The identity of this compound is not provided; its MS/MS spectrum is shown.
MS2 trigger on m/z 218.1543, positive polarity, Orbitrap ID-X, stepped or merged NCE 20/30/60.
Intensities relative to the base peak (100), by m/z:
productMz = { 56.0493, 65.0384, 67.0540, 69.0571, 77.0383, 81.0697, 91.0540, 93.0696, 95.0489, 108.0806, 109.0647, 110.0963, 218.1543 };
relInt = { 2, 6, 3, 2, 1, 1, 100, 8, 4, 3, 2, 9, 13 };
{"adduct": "[M+H]+", "neutral_mass": "217.1467", "formula": "C14H19NO", "smiles": "C12CCCC1C(OCc1ccccc1)C2N"}
